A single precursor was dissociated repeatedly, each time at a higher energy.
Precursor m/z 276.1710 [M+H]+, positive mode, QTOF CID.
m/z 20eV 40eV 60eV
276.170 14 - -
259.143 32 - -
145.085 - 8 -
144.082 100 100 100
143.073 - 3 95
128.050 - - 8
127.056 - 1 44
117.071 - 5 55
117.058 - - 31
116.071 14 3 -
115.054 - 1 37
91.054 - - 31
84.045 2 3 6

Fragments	259.143 C15H19N2O2+; 144.082 C10H10N+; 143.073 C10H9N+; 127.056 C10H7+; 117.058 C8H7N+; 116.071 C5H10NO2+; 115.054 C9H7+
Formula	C15H21N3O2
Smiles	COC(CN)CC(=O)NCCc1c[nH]c2ccccc12
